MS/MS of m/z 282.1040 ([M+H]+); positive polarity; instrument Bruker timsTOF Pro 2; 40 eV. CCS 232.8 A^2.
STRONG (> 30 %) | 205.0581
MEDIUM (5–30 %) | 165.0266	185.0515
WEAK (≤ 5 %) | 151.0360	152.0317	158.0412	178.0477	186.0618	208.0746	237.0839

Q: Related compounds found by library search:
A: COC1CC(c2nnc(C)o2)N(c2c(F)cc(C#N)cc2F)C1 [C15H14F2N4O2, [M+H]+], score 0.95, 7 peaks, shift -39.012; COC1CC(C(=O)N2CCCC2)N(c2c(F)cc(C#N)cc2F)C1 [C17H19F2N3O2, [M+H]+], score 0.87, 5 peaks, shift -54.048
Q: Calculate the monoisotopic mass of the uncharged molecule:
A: 281.0976
Q: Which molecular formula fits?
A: C13H13F2N3O2
Q: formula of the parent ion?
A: C13H14F2N3O2+
Q: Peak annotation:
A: 205.0581 C11H7F2N2+; 185.0515 C11H6FN2+; 165.0266 C8H3F2N2+
Q: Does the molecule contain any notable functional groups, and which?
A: amide, methoxy, aniline nitrogen, nitrile, benzene ring, pyrrolidine, aryl fluoride
Q: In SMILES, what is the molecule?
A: COC1CC(C(N)=O)N(c2c(F)cc(C#N)cc2F)C1
